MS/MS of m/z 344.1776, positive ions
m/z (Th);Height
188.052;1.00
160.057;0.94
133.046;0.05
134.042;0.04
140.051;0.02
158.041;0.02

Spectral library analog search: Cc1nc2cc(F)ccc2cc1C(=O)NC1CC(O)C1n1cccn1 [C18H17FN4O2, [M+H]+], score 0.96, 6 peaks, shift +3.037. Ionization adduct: [M+H]+. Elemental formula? C19H22FN3O2. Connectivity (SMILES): CCCN1CC(CNC(=O)c2cc3ccc(F)cc3nc2C)CC1=O. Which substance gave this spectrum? 7-fluoro-2-methyl-N-[(5-oxo-1-propylpyrrolidin-3-yl)methyl]quinoline-3-carboxamide. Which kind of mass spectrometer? Bruker timsTOF Pro 2. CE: 40 eV. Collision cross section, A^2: 180.2.
